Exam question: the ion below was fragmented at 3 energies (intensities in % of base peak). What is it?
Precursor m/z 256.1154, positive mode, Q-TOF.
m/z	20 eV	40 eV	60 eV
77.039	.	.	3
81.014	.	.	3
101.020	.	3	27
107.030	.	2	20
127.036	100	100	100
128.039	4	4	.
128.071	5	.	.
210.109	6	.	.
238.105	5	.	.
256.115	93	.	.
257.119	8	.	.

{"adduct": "[M+H]+", "formula": "C13H15F2NO2", "smiles": "O=C(O)C1CCCN(Cc2ccc(F)cc2F)C1", "name": "1-[(2,4-difluorophenyl)methyl]piperidine-3-carboxylic acid"}
